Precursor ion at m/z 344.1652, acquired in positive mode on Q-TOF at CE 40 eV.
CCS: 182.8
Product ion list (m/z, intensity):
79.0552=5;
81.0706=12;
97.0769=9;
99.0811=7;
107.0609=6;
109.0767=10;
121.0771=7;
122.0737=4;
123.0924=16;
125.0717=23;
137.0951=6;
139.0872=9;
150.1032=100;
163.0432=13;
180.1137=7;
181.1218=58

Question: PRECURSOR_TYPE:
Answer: [M+H]+
Question: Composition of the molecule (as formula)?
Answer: C15H25N3O4S
Question: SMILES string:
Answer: CCn1cc(C2CN(S(=O)(=O)CC3CCOCC3)CCO2)cn1
